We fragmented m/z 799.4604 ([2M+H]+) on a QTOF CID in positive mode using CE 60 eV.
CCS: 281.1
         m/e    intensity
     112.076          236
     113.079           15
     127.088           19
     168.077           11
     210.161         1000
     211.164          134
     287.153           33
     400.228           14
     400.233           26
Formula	C21H29N5O3
Precursor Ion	C42H59N10O6+
Fragments	210.161 C11H20N3O+, 112.076 C6H10NO+
Smiles	COc1cc(-c2noc(CN3CCN(C(=O)N4CCCCC4)CC3)n2)ccc1C
